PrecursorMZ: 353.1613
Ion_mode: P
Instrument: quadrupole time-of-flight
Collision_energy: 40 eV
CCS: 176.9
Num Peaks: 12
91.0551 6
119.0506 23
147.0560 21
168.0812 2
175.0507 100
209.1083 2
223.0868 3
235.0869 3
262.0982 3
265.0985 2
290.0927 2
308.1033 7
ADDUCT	[M+H]+
FORMULA	C19H20N4O3
GROUPS	amide; benzene ring; furan; pyrazole
SMILES	CCNC(=O)c1cccc(CNC(=O)c2cn(C)nc2-c2ccoc2)c1
